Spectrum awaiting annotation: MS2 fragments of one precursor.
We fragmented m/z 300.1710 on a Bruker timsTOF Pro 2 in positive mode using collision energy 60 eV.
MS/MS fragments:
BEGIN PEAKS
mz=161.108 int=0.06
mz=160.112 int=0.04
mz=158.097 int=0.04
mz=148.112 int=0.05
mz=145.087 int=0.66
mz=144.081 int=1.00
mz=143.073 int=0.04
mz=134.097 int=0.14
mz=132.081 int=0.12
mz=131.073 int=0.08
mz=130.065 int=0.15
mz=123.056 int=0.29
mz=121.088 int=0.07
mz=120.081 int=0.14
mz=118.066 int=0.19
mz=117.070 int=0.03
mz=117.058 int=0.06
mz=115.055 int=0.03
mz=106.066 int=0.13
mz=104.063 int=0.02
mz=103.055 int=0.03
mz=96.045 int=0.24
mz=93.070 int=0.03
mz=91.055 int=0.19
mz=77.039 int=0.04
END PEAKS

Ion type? [M+H]+. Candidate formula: C17H21N3O2. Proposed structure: Cc1cc(CC(=O)N2Cc3ccccc3N(C)CC2C)no1.
